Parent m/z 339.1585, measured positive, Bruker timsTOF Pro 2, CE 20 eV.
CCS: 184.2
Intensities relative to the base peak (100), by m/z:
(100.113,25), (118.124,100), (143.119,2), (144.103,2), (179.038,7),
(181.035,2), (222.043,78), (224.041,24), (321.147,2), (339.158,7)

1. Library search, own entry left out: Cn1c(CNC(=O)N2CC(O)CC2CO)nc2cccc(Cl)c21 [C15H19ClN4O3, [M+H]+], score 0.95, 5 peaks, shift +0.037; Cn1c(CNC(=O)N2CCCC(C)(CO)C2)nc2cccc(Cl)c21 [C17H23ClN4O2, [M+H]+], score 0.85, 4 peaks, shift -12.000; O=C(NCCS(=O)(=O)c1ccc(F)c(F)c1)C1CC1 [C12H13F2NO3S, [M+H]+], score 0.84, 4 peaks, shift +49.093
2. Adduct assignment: [M+H]+
3. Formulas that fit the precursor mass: C16H23ClN4O2 (+0.8 ppm), C17H26N2OS2 (+7.6 ppm), C11H20F6N4O (-8.6 ppm); 53 CHNOPSFCl formulas within 10 ppm
4. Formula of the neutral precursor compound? C16H23ClN4O2
5. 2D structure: OC(C)(C)CN(CC)C(=O)NC(C)c1nc2cc(Cl)ccc2[nH]1
6. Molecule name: 1-[1-(5-chloro-1H-1,3-benzodiazol-2-yl)ethyl]-3-ethyl-3-(2-hydroxy-2-methylpropyl)urea
